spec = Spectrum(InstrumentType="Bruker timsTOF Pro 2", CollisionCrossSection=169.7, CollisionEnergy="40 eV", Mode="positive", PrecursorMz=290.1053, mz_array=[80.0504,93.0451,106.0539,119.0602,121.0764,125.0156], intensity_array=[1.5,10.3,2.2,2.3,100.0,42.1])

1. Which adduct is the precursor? [M+H]+
2. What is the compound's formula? C15H16ClN3O
3. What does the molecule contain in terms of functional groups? amide; benzene ring; aryl chloride
4. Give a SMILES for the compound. Cc1nccnc1C(C)NC(=O)Cc1ccc(Cl)cc1
